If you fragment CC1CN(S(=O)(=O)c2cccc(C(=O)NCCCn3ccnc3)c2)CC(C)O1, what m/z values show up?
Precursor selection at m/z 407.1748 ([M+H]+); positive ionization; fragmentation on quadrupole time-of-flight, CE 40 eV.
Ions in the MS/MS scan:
105.0342: 5 | 112.0764: 11 | 115.0998: 2 | 121.0288: 3 | 160.0770: 7 | 161.0844: 6
168.9961: 9 | 177.0798: 2 | 178.0869: 4 | 184.9912: 4 | 210.0589: 2 | 226.0544: 5
234.1133: 4 | 242.0495: 9 | 282.0808: 100 | 339.1387: 95
Collision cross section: 193.6
